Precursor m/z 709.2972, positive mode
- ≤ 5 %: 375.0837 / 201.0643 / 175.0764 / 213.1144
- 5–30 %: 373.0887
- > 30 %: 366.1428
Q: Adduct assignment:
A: [2M+Na]+
Q: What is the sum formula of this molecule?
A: C18H21N3O4
Q: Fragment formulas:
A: 366.1428 C18H21N3NaO4+
Q: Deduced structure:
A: Cc1nnc(C2CN(C(=O)c3cc(C4CC4)oc3C3CC3)CCO2)o1
Q: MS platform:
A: Bruker timsTOF Pro 2
Q: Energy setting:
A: 60 eV
Q: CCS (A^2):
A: 265.6
